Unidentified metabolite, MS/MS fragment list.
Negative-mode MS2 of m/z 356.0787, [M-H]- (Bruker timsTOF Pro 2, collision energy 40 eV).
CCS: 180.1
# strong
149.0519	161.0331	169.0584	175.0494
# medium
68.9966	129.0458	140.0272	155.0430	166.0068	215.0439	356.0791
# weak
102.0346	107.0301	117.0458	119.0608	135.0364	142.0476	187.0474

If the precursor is [M-H]-, then M = 356.0787 + 1.0073 = 357.0860 Da.
Formula: C16H15ClF3N3O, +1.1 ppm, RDBE 9 (one of 102 candidates at 10 ppm).
What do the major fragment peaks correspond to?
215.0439 C9H6F3N2O-, loss of C7H8ClN
175.0494 C7H6F3N2-, loss of C9H8ClNO
169.0584 C8H7F2N2-, loss of C8H7ClFNO
166.0068 C8H5ClNO-, loss of C8H9F3N2
161.0331 C6H4F3N2-, loss of C10H10ClNO
149.0519 C8H6FN2-, loss of C8H8ClF2NO
140.0272 C7H7ClN-, loss of C9H7F3N2O
129.0458 C8H5N2-, loss of C8H9ClF3NO
68.9966 CF3-, loss of C15H14ClN3O
Which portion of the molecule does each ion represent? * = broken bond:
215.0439 *C(=O)Cn1nc(C(F)(F)F)c2c1CCC2
175.0494 *n1nc(C(F)(F)F)c2c1CCC2
166.0068 *C(=O)Nc1cc(Cl)ccc1C
140.0272 *Nc1cc(Cl)ccc1C
Result: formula C16H15ClF3N3O, SMILES Cc1ccc(Cl)cc1NC(=O)Cn1nc(C(F)(F)F)c2c1CCC2
